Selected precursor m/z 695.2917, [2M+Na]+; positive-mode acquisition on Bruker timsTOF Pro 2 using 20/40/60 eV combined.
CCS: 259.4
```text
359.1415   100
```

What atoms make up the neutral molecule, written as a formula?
C17H24N2O3S
